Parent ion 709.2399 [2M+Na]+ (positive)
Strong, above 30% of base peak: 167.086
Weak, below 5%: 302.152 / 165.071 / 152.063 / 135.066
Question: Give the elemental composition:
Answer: C19H21NO3S
Question: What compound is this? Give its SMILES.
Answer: O=S(=O)(CC(=O)N1CCCC1)C(c1ccccc1)c1ccccc1
Question: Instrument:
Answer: Bruker timsTOF Pro 2
Question: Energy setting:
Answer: 60 eV
Question: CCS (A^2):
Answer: 261.1
